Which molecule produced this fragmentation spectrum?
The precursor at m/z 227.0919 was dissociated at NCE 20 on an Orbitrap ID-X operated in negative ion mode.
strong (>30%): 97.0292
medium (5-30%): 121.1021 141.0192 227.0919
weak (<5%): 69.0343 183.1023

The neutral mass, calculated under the [M-H]- assumption, is 227.0919 + 1.0073 = 228.0992 Da.
5 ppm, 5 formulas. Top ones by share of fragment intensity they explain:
C6H17ClN4O3 +1.1 ppm, 18%
C9H18F2O2S -1.7 ppm, 19%
C11H16O5 -2.6 ppm, 100%
Formula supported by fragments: C11H16O5, -2.6 ppm, RDBE 4.
Main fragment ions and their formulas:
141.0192 C6H5O4-, loss of C5H10O
121.1021 C9H13-, loss of C2H2O5
97.0292 C5H5O2-, loss of C6H10O3
Bond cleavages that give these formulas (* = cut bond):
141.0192 *C1OC(=O)C(C)=C1C(=O)O
97.0292 *C1=C(C)C(=O)OC1*
So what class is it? Dihydrofurans / Furanones
The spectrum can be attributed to Aspertamarinoic acid, C11H16O5, CCCCC(O)C1OC(=O)C(C)=C1C(=O)O.
